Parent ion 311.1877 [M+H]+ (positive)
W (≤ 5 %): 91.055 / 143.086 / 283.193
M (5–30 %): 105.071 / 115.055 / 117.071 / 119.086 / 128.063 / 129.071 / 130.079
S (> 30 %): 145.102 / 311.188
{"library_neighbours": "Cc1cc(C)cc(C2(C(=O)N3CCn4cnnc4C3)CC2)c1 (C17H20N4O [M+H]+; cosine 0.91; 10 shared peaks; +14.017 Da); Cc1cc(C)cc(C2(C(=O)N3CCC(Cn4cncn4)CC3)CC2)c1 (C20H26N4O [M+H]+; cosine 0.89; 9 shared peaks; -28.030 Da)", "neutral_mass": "310.1794", "formula": "C18H22N4O", "groups": "amide; benzene ring", "name": "7-[1-(3,5-dimethylphenyl)cyclopropanecarbonyl]-2-methyl-5H,6H,7H,8H-[1,2,4]triazolo[1,5-a]pyrazine", "smiles": "Cc1cc(C)cc(C2(C(=O)N3CCn4nc(C)nc4C3)CC2)c1", "instrument": "Bruker timsTOF Pro 2", "collision_energy": "20/40/60 eV combined", "ccs": "171.5"}
